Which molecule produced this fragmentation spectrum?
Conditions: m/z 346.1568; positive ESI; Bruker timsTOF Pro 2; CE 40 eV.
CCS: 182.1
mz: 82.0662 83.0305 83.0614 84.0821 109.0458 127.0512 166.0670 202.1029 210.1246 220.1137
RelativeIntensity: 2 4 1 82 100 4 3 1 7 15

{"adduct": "[M+H]+", "formula": "C18H20FN3O3", "smiles": "Cc1c(C(=O)O)cnn1C1CCN(C(=O)Cc2ccc(F)cc2)CC1"}
